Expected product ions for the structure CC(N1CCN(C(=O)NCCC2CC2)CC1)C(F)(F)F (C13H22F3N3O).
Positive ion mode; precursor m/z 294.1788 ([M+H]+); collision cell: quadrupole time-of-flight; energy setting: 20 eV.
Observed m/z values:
#Peak m/z,intensity,Ion
183.111,100,C7H14F3N2+
209.090,28,C8H12F3N2O+
238.116,6,C9H15F3N3O+
294.179,97,C13H23F3N3O+
CCS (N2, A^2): 166.2
